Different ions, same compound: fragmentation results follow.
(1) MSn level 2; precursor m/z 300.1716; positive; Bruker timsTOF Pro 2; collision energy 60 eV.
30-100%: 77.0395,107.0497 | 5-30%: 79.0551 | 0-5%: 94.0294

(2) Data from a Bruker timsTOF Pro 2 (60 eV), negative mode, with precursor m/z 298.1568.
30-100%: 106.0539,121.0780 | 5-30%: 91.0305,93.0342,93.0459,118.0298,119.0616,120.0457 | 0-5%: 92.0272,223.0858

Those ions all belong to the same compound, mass 299.1643 from 300.1716 as [M+H]+; 299.1641 from 298.1568 as [M-H]-.
State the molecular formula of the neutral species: C17H21N3O2
Major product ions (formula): from the [M+H]+ precursor, 107.0497 C7H7O+, 79.0551 C6H7+, 77.0395 C6H5+
Which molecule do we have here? N-[(4-ethoxyphenyl)methyl]-2-ethyl-4-methylpyrimidine-5-carboxamide
Molecular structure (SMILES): CCOc1ccc(CNC(=O)c2cnc(CC)nc2C)cc1
